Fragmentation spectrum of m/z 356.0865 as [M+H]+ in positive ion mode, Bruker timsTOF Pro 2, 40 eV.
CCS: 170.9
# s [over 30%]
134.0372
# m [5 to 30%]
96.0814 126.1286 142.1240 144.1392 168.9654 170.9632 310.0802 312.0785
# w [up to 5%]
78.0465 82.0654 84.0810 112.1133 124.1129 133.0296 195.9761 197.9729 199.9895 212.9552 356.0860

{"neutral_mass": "355.0783", "precursor_ion": "C16H23BrNO3+", "fragments": "310.0802 C15H21BrNO+, 168.9654 C7H6Br+, 144.1392 C8H18NO+, 142.1240 C8H16NO+, 134.0372 C8H6O2+, 126.1286 C8H16N+, 112.1133 C7H14N+, 96.0814 C6H10N+", "neutral_losses": "CH2O2 (formic acid (or H2O + CO)) to 310.0802", "formula": "C16H22BrNO3", "rdbe": "6", "groups": "carboxylic acid; alcohol; tertiary amine; benzene ring; pyrrolidine; aryl bromide", "smiles": "CCCC1(CO)CCN(C(C(=O)O)c2ccccc2Br)C1"}
